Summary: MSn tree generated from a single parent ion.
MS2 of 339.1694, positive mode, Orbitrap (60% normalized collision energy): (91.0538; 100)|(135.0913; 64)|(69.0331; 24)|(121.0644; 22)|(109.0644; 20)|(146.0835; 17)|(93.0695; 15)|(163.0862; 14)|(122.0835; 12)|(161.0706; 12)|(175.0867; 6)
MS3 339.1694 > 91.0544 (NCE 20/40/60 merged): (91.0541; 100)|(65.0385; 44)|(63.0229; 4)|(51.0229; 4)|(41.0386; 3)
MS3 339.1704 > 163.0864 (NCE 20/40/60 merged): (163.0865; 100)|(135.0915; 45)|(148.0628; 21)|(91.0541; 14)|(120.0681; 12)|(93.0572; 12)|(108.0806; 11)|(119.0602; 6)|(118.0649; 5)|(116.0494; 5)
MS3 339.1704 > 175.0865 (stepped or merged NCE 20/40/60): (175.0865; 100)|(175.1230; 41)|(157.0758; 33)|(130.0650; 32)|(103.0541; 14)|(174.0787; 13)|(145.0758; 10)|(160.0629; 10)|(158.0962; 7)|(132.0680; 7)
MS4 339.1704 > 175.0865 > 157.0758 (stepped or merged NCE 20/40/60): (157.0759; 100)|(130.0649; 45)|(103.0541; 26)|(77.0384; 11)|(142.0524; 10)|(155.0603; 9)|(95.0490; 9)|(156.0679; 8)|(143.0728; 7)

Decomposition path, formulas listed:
C20H23N2O3+ -(C13H16N2O3)-> C7H7+
C20H23N2O3+ -(C11H12O2)-> C9H11N2O+
C20H23N2O3+ -(C10H12O2)-> C10H11N2O+ -(H2O)-> C10H9N2+
{"adduct": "[M+H]+", "formula": "C20H22N2O3", "smiles": "Cc1cccc(OCC(=O)Nc2cccc(NC(=O)C3CC3)c2C)c1"}
